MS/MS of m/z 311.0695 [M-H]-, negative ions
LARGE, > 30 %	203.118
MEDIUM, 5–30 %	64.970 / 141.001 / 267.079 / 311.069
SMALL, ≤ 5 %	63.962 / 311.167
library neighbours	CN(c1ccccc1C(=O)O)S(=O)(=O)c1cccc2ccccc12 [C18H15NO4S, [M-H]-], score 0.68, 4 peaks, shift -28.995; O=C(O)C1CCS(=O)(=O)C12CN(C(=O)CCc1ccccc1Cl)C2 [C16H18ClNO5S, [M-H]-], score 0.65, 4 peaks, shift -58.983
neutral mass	312.0780
candidate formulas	C14H9FN6O2 (-1.0 ppm), C12H19F2O3PS (+2.3 ppm), C13H16N2O5S (-3.9 ppm), C9H18ClN4O4P (+4.3 ppm); 36 CHNOPSFCl formulas within 5 ppm
formula	C13H16N2O5S
smiles	C1CC(C(=O)NC)N(S(=O)(=O)c2ccccc2C(=O)O)C1
instrument	Orbitrap ID-X
collision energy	15% (normalized)
